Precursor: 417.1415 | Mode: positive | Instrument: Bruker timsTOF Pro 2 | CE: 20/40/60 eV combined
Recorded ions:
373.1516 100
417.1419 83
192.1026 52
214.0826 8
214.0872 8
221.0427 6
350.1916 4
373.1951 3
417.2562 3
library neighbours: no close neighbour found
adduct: [M+Na]+
neutral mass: 394.1529
candidate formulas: C22H22N2O5 (-1.5 ppm), C15H27F4O5P (-2.4 ppm), C22H25ClF2O2 (+3.0 ppm), C10H25F3N8OS2 (-5.6 ppm), C14H24ClF5N4O (-9.1 ppm); 134 CHNOPSFCl formulas within 10 ppm
formula: C22H22N2O5
fragments: 373.1516 C21H22N2NaO3+; 214.0872 C13H12NO2+; 214.0826 C11H13NNaO2+; 192.1026 C11H14NO2+
neutral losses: CO2 (carbon dioxide) to 373.1516
smiles: COc1cc2c(cc1OC)C(CC(=O)O)N(C(=O)c1cc3ccccc3[nH]1)CC2
